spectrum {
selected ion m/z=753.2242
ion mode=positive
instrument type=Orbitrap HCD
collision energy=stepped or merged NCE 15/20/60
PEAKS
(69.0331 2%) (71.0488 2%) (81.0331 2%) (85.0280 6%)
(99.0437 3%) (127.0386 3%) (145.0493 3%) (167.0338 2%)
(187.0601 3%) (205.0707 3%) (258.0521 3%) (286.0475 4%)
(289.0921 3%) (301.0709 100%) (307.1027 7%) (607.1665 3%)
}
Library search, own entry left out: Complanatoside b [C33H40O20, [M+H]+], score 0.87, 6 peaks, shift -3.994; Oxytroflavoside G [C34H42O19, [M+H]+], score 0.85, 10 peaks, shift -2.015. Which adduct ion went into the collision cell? [M+H]+. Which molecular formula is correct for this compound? C34H40O19. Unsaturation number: 15. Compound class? Flavonoid glycosides. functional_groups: carboxylic acid, ester, phenol, alcohol, methoxy, glycoside, benzene ring. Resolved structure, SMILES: COc1cc(O)c2c(=O)c(OC3OC(COC(=O)CC(C)(O)CC(=O)O)C(OC4OC(C)C(O)C(O)C4O)C(O)C3O)c(-c3ccc(O)cc3)oc2c1.
